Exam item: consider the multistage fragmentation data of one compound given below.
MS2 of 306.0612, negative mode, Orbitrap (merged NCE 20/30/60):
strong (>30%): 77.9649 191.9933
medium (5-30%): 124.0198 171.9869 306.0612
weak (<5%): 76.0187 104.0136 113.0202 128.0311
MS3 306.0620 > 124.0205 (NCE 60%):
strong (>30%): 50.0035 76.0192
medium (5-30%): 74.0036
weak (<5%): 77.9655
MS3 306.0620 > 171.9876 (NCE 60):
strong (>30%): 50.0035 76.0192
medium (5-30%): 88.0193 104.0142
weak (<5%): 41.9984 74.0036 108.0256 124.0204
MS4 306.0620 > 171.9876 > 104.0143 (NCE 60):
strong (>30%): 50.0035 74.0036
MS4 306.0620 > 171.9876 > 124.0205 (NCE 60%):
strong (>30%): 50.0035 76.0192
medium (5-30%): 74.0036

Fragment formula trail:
C12H14F2NO4S- -(C6H11FO2)-> C6H3FNO2S- -(OS)-> C6H3FNO-
1. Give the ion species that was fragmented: [M-H]-
2. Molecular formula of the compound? C12H15F2NO4S
3. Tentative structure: CCC(C)(CNS(=O)(=O)c1ccc(F)cc1F)C(=O)O
